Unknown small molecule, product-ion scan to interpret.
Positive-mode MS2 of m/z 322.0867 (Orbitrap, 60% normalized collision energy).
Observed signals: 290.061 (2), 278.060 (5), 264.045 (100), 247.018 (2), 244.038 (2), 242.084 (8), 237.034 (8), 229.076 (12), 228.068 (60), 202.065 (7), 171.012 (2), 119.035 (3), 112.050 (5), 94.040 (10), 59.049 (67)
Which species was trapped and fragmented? [M+H]+. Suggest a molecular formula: C14H13ClFN5O. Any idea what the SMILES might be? n1cnc(Nc2ccc(Cl)c(F)c2)c2ncn(CCOC)c12.
